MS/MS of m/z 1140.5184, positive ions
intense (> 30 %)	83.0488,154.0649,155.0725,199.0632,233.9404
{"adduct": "[M+H]+", "formula": "C20H14I6N2O6", "precursor_ion": "C20H15I6N2O6+", "name": "Iodipamide", "smiles": "O=C(CCCCC(=O)Nc1c(I)cc(I)c(C(=O)O)c1I)Nc1c(I)cc(I)c(C(=O)O)c1I", "instrument": "Orbitrap ID-X", "collision_energy": "60% (normalized)"}
